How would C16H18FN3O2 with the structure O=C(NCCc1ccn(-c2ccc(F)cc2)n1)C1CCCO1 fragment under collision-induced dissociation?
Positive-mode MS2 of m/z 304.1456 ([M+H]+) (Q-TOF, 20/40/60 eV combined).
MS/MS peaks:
	304.1465 / 100
	286.1359 / 6
	216.0939 / 15
	206.1095 / 37
	189.0829 / 63
	162.0719 / 3
	148.0562 / 2
	137.0520 / 2
	136.0560 / 3
	122.0407 / 3
	109.0453 / 7
	95.0296 / 3
	71.0501 / 16
Ion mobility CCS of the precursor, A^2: 170.2
